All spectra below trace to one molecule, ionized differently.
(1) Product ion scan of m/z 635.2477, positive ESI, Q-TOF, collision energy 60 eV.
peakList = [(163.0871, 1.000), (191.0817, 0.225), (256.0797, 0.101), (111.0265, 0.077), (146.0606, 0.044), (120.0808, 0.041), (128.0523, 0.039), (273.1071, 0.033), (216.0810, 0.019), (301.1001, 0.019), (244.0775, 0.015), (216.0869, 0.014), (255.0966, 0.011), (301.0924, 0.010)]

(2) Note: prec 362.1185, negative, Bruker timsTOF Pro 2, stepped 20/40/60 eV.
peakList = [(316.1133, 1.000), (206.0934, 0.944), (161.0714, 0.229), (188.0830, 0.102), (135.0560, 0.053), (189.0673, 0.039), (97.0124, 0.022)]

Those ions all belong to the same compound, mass 317.1202 from 635.2477 as [2M+H]+, 317.1203 from 362.1185 as [M+HCOO]-.
Q: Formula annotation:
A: C16H19N3O2S
Q: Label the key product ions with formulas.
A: from the [M+HCOO]- precursor, 316.1133 C16H18N3O2S-, 206.0934 C10H12N3O2-, 188.0830 C10H10N3O-, 161.0714 C9H9N2O-, 135.0560 C7H7N2O-
Q: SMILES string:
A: CC(Nc1cccc(C(N)=O)c1)C(=O)NCCc1cccs1
Q: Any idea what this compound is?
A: 3-[(1-{[2-(thiophen-2-yl)ethyl]carbamoyl}ethyl)amino]benzamide
